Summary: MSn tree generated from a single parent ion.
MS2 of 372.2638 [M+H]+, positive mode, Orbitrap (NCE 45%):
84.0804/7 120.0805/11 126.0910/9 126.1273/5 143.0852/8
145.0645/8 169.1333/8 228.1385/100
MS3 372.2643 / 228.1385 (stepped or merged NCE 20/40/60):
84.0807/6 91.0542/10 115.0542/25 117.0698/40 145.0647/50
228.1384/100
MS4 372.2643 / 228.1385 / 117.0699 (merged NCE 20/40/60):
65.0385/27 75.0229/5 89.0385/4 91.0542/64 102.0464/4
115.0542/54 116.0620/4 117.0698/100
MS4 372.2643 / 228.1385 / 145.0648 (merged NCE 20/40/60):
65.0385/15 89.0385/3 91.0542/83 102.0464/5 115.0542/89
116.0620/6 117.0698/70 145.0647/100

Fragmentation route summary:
C22H34N3O2+, minus C7H16N2O gives C15H18NO+, minus C6H9NO gives C9H9+
C22H34N3O2+, minus C7H16N2O gives C15H18NO+, minus C5H9N gives C10H9O+
1. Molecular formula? C22H33N3O2
2. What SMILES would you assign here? c1(C)ccc(C(CC(=O)N2CCCC2CN2CCCCC2)NC(C)=O)cc1
